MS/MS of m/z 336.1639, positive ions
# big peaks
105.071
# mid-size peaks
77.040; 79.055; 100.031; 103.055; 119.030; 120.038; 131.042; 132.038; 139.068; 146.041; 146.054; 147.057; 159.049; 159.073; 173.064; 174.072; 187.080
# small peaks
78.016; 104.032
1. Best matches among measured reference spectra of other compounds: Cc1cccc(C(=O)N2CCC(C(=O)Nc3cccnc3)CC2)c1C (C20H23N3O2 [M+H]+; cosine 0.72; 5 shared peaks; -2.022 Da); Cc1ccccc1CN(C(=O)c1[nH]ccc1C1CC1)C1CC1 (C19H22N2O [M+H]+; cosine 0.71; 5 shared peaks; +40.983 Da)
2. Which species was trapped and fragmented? [M+H]+
3. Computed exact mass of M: 335.1558
4. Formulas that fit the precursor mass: C16H19F2N5O (+2.6 ppm), C10H21N7O6 (+3.9 ppm), C10H22ClN9O2 (-5.6 ppm), C15H23F2NO5 (+6.5 ppm), C15H21N5O4 (-8.1 ppm); 34 CHNOPSFCl formulas within 10 ppm
5. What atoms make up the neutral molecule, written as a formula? C16H19F2N5O
6. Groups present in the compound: amide, tertiary amine, benzene ring
7. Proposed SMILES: Cc1cccc(CNC(=O)CN2CCn3c(nnc3C(F)F)C2)c1
8. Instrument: Bruker timsTOF Pro 2
9. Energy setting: 60 eV
10. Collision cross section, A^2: 169.3
